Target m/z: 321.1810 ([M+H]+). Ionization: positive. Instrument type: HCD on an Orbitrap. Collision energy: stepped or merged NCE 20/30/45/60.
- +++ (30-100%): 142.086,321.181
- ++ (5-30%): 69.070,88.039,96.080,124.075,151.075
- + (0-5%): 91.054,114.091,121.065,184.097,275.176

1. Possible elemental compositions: C17H24N2O4 (+0.4 ppm), C10H24N8O2S (-1.8 ppm), C10H21F5N6 (-3.3 ppm), C18H20N6 (-3.8 ppm), C20H23F3 (-4.6 ppm); 13 CHNOPSFCl formulas within 5 ppm
2. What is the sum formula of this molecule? C17H24N2O4
3. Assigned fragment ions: 151.075 C9H11O2+, 142.086 C7H12NO2+, 124.075 C7H10NO+, 96.080 C6H10N+, 88.039 C3H6NO2+
4. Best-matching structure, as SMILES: CCOc1ccc(NC(=O)CC(C(=O)O)N2CCCCC2)cc1
